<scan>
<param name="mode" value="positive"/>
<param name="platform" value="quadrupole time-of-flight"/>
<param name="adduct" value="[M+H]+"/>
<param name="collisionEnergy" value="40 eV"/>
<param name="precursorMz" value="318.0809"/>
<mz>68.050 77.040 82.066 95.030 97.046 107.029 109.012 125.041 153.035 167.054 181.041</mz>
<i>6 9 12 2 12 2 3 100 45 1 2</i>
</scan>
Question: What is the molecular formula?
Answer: C13H16FNO5S
Question: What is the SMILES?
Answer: CCC1(O)CN(S(=O)(=O)c2cc(C(=O)O)cc(F)c2C)C1
